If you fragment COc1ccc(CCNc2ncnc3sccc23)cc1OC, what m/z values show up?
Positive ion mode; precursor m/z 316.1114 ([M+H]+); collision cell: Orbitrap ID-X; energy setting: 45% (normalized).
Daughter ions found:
105.070 10 C8H9+
133.065 8 C9H9O+
134.073 4 C9H10O+
135.044 2 C8H7O2+
135.080 5 C9H11O+
150.067 48 C9H10O2+
152.028 6 C6H6N3S+
165.036 2
165.091 100 C10H13O2+
316.112 5 C16H18N3O2S+
